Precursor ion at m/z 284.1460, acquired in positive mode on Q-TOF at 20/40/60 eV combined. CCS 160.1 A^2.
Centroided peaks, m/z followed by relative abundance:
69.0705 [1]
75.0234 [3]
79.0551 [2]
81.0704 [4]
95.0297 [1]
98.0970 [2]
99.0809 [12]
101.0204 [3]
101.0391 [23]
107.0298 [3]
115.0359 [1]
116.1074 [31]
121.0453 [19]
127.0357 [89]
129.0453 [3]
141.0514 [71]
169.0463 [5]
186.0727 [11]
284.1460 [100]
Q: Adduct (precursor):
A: [M+H]+
Q: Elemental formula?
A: C15H19F2NO2
Q: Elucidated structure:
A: C1OCCC1C(C)NC(=O)CCc1ccc(F)cc1F
